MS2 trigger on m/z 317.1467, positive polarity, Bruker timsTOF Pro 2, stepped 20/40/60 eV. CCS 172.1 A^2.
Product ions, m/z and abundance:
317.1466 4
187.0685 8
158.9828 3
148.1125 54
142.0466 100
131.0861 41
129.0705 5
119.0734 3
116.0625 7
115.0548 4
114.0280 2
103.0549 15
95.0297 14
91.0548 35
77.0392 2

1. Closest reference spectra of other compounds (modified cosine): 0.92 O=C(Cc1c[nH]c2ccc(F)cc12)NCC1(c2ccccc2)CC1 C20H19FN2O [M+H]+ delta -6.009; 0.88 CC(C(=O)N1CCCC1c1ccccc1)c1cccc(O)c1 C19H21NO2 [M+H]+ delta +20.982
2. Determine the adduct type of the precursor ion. [M+H]+
3. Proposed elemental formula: C18H18F2N2O
4. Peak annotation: 187.0685 C8H9F2N2O+, 148.1125 C10H14N+, 142.0466 C7H6F2N+, 116.0625 C9H8+, 115.0548 C9H7+
5. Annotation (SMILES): O=C(CNc1cc(F)ccc1F)NCC1(c2ccccc2)CC1
